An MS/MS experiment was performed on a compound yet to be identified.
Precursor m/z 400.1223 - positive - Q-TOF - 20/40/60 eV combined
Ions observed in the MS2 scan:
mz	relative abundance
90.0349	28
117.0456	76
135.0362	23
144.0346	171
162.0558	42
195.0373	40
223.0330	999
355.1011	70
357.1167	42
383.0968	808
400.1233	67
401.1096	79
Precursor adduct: [M+H]+. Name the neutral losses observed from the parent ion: H3N (ammonia) to 383.0968, CHNO (isocyanic acid) to 357.1167, CH3NO (formamide (or NH3 + CO)) to 355.1011. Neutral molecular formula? C19H15F2N5O3. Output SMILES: NC(=O)N1CCc2ccc(NC(=O)c3ccc(-c4noc(C(F)F)n4)cc3)cc21.
